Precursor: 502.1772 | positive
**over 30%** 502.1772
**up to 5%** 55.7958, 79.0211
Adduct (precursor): [M+H]+. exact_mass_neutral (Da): 501.1700. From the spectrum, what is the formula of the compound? C28H24FN3O5. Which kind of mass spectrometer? Orbitrap ID-X. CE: 20% (normalized).
